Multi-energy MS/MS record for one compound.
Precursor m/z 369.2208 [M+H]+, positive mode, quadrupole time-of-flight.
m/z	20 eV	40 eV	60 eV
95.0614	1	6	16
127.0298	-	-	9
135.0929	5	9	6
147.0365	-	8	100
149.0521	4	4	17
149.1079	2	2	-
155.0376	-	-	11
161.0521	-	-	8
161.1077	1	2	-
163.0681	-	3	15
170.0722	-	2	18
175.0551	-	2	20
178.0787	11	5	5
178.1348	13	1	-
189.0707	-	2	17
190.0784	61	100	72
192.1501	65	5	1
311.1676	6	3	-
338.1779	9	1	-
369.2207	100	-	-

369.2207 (C20H26FN6+) dominates at low energy and 147.0365 (C8H4FN2+) at high energy.
Give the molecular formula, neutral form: C20H25FN6. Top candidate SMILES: CN(CC1CCCN(C)C1c1cnn(C)c1)c1ncnc2c(F)cccc12.
